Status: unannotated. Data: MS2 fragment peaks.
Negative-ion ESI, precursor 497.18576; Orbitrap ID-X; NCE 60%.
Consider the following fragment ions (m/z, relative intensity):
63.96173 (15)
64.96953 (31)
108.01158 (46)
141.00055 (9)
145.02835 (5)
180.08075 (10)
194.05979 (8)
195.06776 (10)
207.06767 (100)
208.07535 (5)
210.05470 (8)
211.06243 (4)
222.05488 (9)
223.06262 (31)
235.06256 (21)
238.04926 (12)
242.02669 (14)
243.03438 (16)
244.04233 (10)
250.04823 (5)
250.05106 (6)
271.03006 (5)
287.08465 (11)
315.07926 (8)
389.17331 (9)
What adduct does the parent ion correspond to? [M-H]-
Q: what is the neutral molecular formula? C25H30N4O5S
Assigned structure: CN(C)S(=O)(=O)c1ccc(C(O)=C2C(=O)C(=O)N(CCN3CCCCC3)C2c2cccnc2)cc1
